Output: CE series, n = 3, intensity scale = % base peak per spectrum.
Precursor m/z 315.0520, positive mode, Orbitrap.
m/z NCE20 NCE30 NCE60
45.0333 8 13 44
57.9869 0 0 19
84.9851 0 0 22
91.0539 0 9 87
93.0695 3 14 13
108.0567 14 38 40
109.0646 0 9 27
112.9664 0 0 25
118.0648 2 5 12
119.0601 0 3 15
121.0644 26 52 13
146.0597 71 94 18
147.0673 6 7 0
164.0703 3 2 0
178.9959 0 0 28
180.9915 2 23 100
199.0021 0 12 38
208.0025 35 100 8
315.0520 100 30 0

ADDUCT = [M+H]+
FORMULA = C12H9F3N4OS
SMILES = Cc1cccc(OCc2nn3c(C(F)(F)F)nnc3s2)c1
NAME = 6-[(3-methylphenoxy)methyl]-3-(trifluoromethyl)-[1,2,4]triazolo[3,4-b][1,3,4]thiadiazole
